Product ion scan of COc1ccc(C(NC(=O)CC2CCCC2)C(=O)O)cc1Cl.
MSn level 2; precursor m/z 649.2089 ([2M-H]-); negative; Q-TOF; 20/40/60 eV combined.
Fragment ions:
154.006 32
214.124 2
216.139 15
244.132 10
280.111 100
324.100 61
